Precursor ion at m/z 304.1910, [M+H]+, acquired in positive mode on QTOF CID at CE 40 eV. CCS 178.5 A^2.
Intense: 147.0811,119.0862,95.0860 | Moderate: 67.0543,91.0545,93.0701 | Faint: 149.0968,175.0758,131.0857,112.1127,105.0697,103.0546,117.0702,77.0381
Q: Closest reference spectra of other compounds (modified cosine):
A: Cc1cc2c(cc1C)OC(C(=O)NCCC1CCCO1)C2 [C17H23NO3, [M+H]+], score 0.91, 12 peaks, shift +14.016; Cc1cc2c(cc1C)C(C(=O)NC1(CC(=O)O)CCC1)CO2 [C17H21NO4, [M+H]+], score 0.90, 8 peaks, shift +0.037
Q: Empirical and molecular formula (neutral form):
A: C18H25NO3
Q: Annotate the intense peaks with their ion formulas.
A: 147.0811 C10H11O+; 119.0862 C9H11+; 95.0860 C7H11+; 91.0545 C7H7+; 67.0543 C5H7+
Q: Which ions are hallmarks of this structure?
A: 91.0545 = benzyl/tropylium
Q: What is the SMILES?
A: Cc1cc2c(cc1C)OC(C(=O)NC1CCC(CO)CC1)C2
